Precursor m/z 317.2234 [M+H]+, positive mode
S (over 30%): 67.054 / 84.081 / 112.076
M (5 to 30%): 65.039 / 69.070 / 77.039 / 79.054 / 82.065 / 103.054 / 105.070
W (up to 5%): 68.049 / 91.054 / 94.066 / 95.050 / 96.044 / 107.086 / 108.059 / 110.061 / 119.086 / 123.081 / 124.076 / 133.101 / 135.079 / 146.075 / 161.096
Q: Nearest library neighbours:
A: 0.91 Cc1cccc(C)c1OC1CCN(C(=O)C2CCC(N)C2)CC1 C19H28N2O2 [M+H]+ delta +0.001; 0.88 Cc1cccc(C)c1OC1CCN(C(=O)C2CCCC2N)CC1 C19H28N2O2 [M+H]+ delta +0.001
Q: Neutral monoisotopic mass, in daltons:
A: 316.2151
Q: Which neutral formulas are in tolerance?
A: C19H28N2O2 (+3.3 ppm), C16H32N2O2S (-7.4 ppm), C14H26F2N6 (-8.2 ppm); 13 CHNOPSFCl formulas within 10 ppm
Q: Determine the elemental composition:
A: C19H28N2O2
Q: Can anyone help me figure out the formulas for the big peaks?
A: 112.076 C6H10NO+; 84.081 C5H10N+; 67.054 C5H7+
Q: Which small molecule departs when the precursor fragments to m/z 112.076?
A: C13H19NO
Q: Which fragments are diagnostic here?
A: 84.081 = tetrahydropyridinium (piperidine type); 77.039 = phenyl
Q: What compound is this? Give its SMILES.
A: Cc1ccc(OC2CCN(C(=O)C3CCC(N)C3)CC2)cc1C
Q: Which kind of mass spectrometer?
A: Bruker timsTOF Pro 2
Q: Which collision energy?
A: 60 eV
Q: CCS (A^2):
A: 189.7
